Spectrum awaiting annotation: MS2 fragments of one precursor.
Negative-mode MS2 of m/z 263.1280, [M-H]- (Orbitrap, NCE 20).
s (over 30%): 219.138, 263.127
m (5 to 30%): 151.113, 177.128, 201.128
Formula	C15H20O4
Np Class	Terpenoids; Sesquiterpenoids
Smiles	O1C2CCC3(C)OC3CC3=C(C)C(=O)OC3CC12C
